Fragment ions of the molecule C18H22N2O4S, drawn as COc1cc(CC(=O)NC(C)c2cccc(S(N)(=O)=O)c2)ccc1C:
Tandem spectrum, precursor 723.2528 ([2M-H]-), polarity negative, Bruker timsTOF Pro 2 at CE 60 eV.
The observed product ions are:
239.0497 999 C10H11N2O3S-
225.0338 720 C9H9N2O3S-
196.0422 62 C9H10NO2S-
182.0289 90 C8H8NO2S-
135.0827 34 C9H11O-
121.0696 28
121.0658 79 C8H9O-
CCS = 256.0
